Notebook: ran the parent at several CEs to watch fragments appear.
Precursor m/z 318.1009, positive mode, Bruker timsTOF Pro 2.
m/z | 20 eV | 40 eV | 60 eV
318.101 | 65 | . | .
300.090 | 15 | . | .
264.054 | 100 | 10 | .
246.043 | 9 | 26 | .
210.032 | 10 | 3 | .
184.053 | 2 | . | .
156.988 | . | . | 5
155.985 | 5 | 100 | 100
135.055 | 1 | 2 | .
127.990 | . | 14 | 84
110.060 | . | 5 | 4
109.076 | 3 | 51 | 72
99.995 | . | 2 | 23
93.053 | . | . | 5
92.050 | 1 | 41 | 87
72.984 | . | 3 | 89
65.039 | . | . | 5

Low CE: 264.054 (C12H11ClN3O2+) most intense. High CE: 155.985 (C6H3ClNO2+) most intense.
Q: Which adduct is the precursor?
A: [M+H]+
Q: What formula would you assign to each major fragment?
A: 300.090 C16H15ClN3O+; 264.054 C12H11ClN3O2+; 246.043 C12H9ClN3O+; 155.985 C6H3ClNO2+; 127.990 C5H3ClNO+; 109.076 C6H9N2+; 99.995 C4H3ClN+; 92.050 C6H6N+
Q: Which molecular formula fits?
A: C16H16ClN3O2
Q: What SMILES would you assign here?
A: Cc1ccnc(NC(=O)c2cnc(OCC3CC3)c(Cl)c2)c1
Q: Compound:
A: 5-chloro-6-(cyclopropylmethoxy)-N-(4-methylpyridin-2-yl)pyridine-3-carboxamide
